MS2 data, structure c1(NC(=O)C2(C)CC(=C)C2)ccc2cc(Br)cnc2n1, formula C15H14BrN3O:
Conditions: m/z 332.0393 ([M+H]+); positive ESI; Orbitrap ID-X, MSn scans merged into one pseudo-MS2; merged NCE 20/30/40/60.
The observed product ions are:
tall (>30%): [81.070 [C6H9+] / 79.054 [C6H7+] / 249.961 [C9H5BrN3O+] / 332.039 [C15H15BrN3O+] / 223.982 [C8H7BrN3+] / 224.966]
medium (5-30%): [206.955 [C8H4BrN2+] / 109.065 [C7H9O+] / 53.039 [C4H5+] / 128.037 [C8H4N2+] / 145.063 [C8H7N3+] / 287.018 / 100.018 / 101.026 / 304.045 [C14H15BrN3+] / 145.040]
